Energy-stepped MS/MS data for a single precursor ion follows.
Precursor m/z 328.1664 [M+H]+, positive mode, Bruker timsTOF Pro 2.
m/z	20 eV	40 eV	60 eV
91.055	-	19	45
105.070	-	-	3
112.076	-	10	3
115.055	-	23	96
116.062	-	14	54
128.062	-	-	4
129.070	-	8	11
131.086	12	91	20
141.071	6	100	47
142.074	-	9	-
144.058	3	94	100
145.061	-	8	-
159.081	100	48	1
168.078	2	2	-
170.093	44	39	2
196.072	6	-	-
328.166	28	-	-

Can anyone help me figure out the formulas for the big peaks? 170.093 C7H12N3O2+; 159.081 C11H11O+; 141.071 C11H9+; 131.086 C10H11+; 129.070 C10H9+; 116.062 C9H8+; 115.055 C9H7+; 91.055 C7H7+. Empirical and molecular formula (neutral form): C18H21N3O3. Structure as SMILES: c1(C)cccc(C2CC2C(=O)N2CCC(c3n[nH]c(=O)o3)CC2)c1.
